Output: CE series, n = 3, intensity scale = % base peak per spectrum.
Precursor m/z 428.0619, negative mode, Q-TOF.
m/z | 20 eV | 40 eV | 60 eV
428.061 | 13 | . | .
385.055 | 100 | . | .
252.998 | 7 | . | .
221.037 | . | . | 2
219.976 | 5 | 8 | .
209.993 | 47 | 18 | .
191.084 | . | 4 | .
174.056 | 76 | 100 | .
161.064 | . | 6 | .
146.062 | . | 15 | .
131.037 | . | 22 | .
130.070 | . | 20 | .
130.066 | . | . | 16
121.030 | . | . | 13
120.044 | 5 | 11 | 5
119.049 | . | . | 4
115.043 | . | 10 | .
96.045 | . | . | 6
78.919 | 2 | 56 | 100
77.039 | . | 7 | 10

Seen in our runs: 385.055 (C19H18BrN2O2-) tops the low-energy scan, 78.919 (Br-) tops the high-energy scan.
ADDUCT: [M-H]-
FRAGMENTS: 385.055 C19H18BrN2O2-, 209.993 C9H9BrN-, 174.056 C10H8NO2-, 146.062 C9H8NO-, 131.037 C8H5NO-, 130.066 C9H8N-, 78.919 Br-
FORMULA: C20H20BrN3O3
SMILES: c1ccc(C(=O)NC(C)C(=O)N2CCNC(=O)C2c2ccc(Br)cc2)cc1
